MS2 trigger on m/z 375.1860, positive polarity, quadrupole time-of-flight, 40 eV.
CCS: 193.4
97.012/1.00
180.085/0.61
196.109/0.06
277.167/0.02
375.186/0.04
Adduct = [M+H]+
Formula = C19H26N4O2S
Rdbe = 9
Smiles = O=c1cc(N2CCC(O)CC2)cnn1C1CCCN(Cc2cccs2)C1
